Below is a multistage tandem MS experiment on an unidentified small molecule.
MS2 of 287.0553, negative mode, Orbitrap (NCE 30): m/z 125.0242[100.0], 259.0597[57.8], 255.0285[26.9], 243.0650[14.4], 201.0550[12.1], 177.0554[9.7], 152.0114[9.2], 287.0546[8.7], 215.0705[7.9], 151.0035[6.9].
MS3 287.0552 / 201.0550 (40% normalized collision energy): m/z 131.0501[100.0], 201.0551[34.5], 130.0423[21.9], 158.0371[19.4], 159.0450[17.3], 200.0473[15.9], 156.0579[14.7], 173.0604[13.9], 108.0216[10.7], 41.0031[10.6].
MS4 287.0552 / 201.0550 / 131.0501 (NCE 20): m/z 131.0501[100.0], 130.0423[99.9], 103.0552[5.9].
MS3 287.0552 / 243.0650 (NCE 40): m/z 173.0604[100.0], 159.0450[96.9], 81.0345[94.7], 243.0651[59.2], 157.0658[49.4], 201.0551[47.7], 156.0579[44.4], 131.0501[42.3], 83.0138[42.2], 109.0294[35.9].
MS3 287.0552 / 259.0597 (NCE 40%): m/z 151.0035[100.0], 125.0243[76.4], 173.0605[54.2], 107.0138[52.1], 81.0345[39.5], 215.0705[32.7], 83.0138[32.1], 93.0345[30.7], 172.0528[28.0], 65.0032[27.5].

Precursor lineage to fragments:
C15H11O6-, minus CO2 gives C14H11O4-
C15H11O6-, minus CO gives C14H11O5-
{"adduct": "[M-H]-", "formula": "C15H12O6", "class": "Aurone flavonoids / Auronols", "smiles": "O=C1c2c(O)cc(O)cc2OC1(O)Cc1ccc(O)cc1", "name": "Maesopsin"}
